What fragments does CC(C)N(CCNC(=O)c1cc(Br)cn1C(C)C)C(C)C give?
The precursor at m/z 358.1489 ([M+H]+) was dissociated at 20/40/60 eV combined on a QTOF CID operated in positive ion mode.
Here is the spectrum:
87.055;3
94.029;4
102.129;7
106.053;4
120.046;6
135.056;6
136.064;16
143.945;13
163.087;48
171.149;3
171.940;65
178.111;18
213.987;21
214.982;49
257.029;96
358.149;100
CCS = 181.1
